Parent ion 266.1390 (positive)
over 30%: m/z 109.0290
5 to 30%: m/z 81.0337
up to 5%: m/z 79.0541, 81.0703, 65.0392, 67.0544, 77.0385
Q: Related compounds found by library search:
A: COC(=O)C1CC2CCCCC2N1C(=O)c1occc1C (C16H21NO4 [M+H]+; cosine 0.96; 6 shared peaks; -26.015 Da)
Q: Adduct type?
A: [M+H]+
Q: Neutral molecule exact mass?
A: 265.1314
Q: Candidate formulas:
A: C14H19NO4 (+1.2 ppm), C7H19N7O2S (-1.4 ppm), C8H20N5O3P (+5.1 ppm); 12 CHNOPSFCl formulas within 10 ppm
Q: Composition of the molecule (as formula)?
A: C14H19NO4
Q: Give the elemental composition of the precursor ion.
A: C14H20NO4+
Q: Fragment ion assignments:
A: 109.0290 C6H5O2+, 81.0337 C5H5O+
Q: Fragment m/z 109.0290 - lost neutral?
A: C8H15NO2
Q: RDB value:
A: 6
Q: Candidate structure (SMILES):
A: Cc1ccoc1C(=O)N1CCCC(CCC(=O)O)C1
Q: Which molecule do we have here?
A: 3-[1-(3-methylfuran-2-carbonyl)piperidin-3-yl]propanoic acid
Q: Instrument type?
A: Bruker timsTOF Pro 2
Q: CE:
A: 60 eV
Q: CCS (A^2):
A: 156.9
